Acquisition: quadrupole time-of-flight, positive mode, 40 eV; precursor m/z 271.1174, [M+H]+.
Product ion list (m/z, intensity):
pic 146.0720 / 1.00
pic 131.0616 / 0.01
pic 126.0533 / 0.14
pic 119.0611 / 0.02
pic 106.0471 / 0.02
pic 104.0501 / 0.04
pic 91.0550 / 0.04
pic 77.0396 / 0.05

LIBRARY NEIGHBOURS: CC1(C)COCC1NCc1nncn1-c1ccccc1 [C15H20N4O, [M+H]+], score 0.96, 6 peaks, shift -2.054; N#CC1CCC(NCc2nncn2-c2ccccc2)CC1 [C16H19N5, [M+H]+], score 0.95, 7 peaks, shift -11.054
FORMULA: C12H13F3N4
PRECURSOR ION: C12H14F3N4+
FRAGMENTS: 146.0720 C8H8N3+, 126.0533 C4H7F3N+, 77.0396 C6H5+
SMILES: FC(F)(F)CCNCc1nncn1-c1ccccc1
